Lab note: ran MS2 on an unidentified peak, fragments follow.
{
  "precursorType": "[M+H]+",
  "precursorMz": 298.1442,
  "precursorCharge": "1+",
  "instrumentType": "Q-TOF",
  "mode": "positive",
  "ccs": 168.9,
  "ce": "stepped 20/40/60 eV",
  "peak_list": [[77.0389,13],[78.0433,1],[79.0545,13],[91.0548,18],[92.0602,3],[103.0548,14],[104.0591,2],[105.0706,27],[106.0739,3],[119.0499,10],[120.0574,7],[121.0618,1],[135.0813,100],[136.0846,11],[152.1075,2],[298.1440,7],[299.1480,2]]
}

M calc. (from [M+H]+): 298.1442 - 1.0073 = 297.1369 Da
Only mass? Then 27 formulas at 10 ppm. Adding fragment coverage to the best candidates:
C11H19N7OS -0.9 ppm, 90%
C18H19NO3 +1.4 ppm, 90%
C15H20FNO4 -2.4 ppm, 90%
C12H20N5O2P +4.9 ppm, 91%
C11H16FN7O2 +6.6 ppm, 91%
Tie-break: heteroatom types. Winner C18H19NO3 (+1.4 ppm, RDBE 10); runner-up C12H20N5O2P needs more element kinds.
Taking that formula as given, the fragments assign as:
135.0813 C9H11O+, loss of C9H9NO2
119.0499 C8H7O+, loss of C10H13NO2
105.0706 C8H9+, loss of C10H11NO3
103.0548 C8H7+, loss of C10H13NO3
91.0548 C7H7+, loss of C11H13NO3; benzyl/tropylium
79.0545 C6H7+, loss of C12H13NO3
77.0389 C6H5+, loss of C12H15NO3; phenyl
Annotation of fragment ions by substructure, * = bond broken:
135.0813 *CCc1ccc(OC)cc1
119.0499 *C1Cc2ccccc2O1
105.0706 *CCc1ccc(*)cc1
103.0548 *CCc1ccc(*)cc1
Final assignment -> N-[2-(4-methoxyphenyl)ethyl]-2,3-dihydro-1-benzofuran-2-carboxamide, C18H19NO3, COc1ccc(CCNC(=O)C2Cc3ccccc3O2)cc1
